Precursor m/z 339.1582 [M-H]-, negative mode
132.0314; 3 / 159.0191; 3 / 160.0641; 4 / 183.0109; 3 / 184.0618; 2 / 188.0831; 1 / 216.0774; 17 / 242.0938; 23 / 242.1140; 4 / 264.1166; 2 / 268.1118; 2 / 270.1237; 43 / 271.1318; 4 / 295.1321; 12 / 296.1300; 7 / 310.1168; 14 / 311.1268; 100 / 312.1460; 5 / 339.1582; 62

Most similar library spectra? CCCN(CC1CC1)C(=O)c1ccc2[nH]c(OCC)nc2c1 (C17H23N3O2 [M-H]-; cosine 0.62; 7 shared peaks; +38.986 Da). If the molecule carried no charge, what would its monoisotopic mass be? 340.1648. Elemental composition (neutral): C17H20N6O2. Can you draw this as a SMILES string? c1cc2c(cc1C(=O)N1CCC(n3cncn3)CC1)[nH]c(=O)n2CC. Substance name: 1-ethyl-5-[4-(1H-1,2,4-triazol-1-yl)piperidine-1-carbonyl]-2,3-dihydro-1H-1,3-benzodiazol-2-one. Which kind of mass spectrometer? Bruker timsTOF Pro 2. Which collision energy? 40 eV. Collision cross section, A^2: 205.9.
